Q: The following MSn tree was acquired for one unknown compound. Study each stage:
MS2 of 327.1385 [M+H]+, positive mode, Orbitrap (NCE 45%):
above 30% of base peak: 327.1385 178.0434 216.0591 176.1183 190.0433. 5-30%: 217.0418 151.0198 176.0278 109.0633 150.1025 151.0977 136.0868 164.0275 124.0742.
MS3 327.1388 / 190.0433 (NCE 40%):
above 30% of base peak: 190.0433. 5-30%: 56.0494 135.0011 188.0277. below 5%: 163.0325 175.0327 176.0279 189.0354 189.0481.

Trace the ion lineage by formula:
C16H19N6S+, minus C7H11N3 gives C9H8N3S+
What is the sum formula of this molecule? C16H18N6S. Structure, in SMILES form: c1nc(N2CCC(c3nncn3C3CC3)CC2)c2ccsc2n1.
